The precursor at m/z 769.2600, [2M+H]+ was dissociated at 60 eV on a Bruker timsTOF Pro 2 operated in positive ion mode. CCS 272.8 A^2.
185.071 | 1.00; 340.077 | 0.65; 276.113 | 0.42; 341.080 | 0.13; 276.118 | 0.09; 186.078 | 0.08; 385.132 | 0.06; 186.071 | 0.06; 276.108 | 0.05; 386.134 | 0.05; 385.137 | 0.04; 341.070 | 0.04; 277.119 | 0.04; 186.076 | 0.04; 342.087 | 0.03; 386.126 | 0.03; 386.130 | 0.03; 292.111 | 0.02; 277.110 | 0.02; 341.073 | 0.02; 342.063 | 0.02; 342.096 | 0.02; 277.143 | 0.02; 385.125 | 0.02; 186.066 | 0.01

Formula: C19H20N4O3S
Smiles: O=S(=O)(c1ccc(NC(=O)c2ccc3nc(C)c(C)nc3c2)cc1)N(C)C
